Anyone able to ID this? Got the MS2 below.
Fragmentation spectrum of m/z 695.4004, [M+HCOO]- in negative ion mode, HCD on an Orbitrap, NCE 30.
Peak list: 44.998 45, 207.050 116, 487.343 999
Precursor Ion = C37H59O12-
Fragments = 487.343 C30H47O5-, 207.050 C7H11O7-, 44.998 CHO2-
Formula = C36H58O10
Np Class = Terpenoids > Triterpenoids > Ursane and Taraxastane triterpenoids
Name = Pedunculoside
Smiles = CC1CCC2(C(=O)OC3OC(CO)C(O)C(O)C3O)CCC3(C)C(=CCC4C5(C)CCC(O)C(C)(CO)C5CCC43C)C2C1(C)O
